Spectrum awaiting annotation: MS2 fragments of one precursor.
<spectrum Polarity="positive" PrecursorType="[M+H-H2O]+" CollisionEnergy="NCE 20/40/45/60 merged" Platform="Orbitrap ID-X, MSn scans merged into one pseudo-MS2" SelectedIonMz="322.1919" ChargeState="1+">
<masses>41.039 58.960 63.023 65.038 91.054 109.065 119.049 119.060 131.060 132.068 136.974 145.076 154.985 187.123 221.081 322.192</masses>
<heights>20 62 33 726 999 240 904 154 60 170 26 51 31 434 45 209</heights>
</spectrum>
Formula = C20H25N3O2
Smiles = Cc1ccc(C(=O)NCCCCCC(=O)Nc2ccccc2N)cc1
